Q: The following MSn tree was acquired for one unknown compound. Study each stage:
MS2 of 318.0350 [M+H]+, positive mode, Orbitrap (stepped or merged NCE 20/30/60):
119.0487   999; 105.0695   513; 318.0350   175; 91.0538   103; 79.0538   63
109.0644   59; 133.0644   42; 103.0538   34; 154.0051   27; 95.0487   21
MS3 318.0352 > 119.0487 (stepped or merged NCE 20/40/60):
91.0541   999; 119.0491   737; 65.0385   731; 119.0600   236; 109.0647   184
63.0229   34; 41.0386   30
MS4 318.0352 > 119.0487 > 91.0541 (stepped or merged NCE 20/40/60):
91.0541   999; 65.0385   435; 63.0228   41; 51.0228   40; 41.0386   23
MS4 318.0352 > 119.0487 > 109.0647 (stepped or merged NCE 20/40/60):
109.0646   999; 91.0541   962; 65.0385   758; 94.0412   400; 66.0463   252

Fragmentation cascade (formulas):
C16H13ClNO2S+ -(C8H6ClNOS)-> C8H7O+ -(CO)-> C7H7+
FORMULA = C16H12ClNO2S
NAME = 2-[(5-chloro-1,3-benzoxazol-2-yl)sulfanyl]-1-(4-methylphenyl)ethanone
SMILES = Cc1ccc(C(=O)CSc2nc3cc(Cl)ccc3o2)cc1
